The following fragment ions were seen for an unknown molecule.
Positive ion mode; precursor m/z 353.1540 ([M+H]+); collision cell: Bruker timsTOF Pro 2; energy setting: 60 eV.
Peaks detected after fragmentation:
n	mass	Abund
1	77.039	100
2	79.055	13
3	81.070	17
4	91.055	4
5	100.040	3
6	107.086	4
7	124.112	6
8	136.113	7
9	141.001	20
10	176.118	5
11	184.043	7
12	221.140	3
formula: C17H24N2O4S
smiles: O=C(O)C1CC2CCCCC2N1CCNS(=O)(=O)c1ccccc1
